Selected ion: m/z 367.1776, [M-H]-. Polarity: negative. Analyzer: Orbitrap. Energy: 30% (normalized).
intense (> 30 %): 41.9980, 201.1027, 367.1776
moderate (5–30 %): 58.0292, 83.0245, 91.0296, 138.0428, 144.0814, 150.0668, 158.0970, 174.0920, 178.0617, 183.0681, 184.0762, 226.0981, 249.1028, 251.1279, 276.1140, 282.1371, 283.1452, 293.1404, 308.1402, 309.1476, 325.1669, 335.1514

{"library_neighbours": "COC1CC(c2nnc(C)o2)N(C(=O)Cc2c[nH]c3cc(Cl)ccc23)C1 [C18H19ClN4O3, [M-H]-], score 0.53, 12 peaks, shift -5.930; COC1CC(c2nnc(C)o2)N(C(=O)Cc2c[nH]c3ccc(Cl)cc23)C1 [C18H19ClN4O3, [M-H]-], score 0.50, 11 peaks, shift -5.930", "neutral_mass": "368.1848", "formula": "C20H24N4O3", "fragments": "335.1514 C19H19N4O2-, 325.1669 C18H21N4O2-, 201.1027 C12H13N2O-, 144.0814 C10H10N-, 91.0296 C5H3N2-, 83.0245 C3H3N2O-, 58.0292 C2H4NO-, 41.9980 CNO-", "rdbe": "11", "groups": "amide, methoxy, benzene ring, indole, pyrrolidine", "smiles": "CCc1cccc2c(CC(=O)N3CC(OC)CC3c3nnc(C)o3)c[nH]c12"}
